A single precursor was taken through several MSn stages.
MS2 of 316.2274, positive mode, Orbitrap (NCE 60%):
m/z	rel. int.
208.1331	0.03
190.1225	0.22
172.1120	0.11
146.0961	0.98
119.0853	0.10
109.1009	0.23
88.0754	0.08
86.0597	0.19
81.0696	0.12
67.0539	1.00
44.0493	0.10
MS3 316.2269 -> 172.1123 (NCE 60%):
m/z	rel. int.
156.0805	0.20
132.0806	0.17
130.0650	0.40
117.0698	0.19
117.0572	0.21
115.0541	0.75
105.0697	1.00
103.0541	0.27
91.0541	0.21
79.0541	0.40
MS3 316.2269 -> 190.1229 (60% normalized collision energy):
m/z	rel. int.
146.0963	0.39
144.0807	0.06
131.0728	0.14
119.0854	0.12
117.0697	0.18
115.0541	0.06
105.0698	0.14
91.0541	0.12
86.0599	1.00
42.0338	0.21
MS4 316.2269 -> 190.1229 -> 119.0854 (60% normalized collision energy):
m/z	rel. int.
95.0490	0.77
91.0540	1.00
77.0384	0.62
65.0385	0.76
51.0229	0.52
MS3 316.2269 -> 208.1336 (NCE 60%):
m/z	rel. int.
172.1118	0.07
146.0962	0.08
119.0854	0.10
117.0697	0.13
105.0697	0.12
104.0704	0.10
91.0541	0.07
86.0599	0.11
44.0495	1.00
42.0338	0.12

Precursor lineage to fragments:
C20H30NO2+ -(C8H16O2)-> C12H14N+
C20H30NO2+ -(C8H14O)-> C12H16NO+ -(C3H5NO)-> C9H11+
C20H30NO2+ -(C8H12)-> C12H18NO2+
Question: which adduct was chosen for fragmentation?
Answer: [M+H]+
Question: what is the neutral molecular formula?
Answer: C20H29NO2
Question: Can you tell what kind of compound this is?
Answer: Organoheterocyclic compounds / Tetrahydroisoquinolines
Question: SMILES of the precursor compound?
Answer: OC(COCC1CC2CCC1C2)CN1CCc2ccccc2C1
